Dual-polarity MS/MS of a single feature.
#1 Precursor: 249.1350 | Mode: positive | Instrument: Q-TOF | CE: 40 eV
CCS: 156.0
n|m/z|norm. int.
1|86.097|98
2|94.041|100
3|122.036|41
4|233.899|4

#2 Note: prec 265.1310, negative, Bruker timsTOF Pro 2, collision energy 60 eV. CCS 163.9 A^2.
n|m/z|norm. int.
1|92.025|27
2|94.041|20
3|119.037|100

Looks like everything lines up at 266.1383 from 249.1350 as [M+H-H2O]+; 266.1383 from 265.1310 as [M-H]- neutral.
Q: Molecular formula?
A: C12H18N4O3
Q: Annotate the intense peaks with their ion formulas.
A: from the [M-H]- precursor, 119.037 C5H3N4-, 94.041 C4H4N3-, 92.025 C4H2N3-
Q: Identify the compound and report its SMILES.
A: CCC(CC)(CC(=O)O)NC(=O)c1nccnc1N
